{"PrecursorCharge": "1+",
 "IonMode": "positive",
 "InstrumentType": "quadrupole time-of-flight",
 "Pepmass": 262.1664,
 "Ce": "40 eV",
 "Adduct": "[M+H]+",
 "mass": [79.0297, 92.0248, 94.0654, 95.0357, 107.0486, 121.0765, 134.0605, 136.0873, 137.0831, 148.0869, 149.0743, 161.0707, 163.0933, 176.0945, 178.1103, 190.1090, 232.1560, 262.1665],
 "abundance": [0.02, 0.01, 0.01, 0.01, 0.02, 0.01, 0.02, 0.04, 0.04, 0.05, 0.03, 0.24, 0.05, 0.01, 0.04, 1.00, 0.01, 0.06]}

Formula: C13H19N5O
Name: 3-ethyl-1-{5-propyl-[1,2,4]triazolo[1,5-a]pyrimidin-7-yl}azetidin-3-ol
Smiles: n1c(CCC)cc(N2CC(O)(CC)C2)n2ncnc12
